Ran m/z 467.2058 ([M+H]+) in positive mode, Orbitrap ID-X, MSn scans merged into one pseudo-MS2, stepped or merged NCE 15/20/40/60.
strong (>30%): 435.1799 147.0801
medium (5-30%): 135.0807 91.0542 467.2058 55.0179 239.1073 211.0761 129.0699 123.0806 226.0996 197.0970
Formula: C27H30O7
Precursor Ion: C27H31O7+
Fragments: 435.1799 C26H27O6+; 147.0801 C10H11O+; 135.0807 C9H11O+; 91.0542 C7H7+; 55.0179 C3H3O+
Neutral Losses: CH4O (methanol) to 435.1799
Rdbe: 13
Class: Prenol lipids
Np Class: Terpenoids > Triterpenoids
Name: Nimbolide
Smiles: COC(=O)CC1C2(C)C3=C(C)C(c4ccoc4)CC3OC2C2OC(=O)C3(C)C=CC(=O)C1(C)C23
